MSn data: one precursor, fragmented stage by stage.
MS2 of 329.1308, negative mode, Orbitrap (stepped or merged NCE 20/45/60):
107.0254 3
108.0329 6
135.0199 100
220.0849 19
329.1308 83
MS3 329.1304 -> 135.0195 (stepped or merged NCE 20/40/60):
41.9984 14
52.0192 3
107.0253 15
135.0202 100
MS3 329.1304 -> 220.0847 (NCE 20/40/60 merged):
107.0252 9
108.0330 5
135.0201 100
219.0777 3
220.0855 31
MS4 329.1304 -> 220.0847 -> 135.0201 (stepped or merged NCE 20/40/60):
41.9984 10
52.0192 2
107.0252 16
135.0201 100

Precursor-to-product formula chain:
C18H18FN2O3- -(C12H15FO)-> C6H3N2O2-
C18H18FN2O3- -(C7H6F)-> C11H12N2O3- -(C5H9O)-> C6H3N2O2-
1. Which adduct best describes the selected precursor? [M-H]-
2. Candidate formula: C18H19FN2O3
3. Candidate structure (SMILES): O=C(Nc1ccc(=O)n(Cc2cccc(F)c2)c1)C1CCCOC1
